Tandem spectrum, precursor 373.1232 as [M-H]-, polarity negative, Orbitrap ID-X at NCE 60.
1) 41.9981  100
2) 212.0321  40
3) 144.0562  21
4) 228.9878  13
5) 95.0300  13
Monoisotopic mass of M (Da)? 374.1303
Proposed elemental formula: C17H16F2N6O2
In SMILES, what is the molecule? Cc1nnnn1-c1cc(NC(=O)NCC(O)c2ccc(F)cc2)ccc1F
